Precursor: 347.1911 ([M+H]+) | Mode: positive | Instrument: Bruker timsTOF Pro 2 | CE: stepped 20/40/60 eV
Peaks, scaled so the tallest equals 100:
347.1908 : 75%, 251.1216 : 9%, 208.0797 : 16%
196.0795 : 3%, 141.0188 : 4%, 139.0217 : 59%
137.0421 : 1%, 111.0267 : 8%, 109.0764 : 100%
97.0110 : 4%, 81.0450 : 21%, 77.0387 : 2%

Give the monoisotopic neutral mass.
346.1827
Give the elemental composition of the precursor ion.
C18H27N4OS+
Main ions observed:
139.0217 C7H7OS+; 109.0764 C6H9N2+; 81.0450 C4H5N2+
Loss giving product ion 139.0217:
C11H20N4
Which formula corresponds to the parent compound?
C18H26N4OS
Which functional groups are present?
amide; tertiary amine; thiophene; imidazole
Please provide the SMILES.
CCc1ccsc1C(=O)N1CCCN(Cc2nccn2CC)CC1
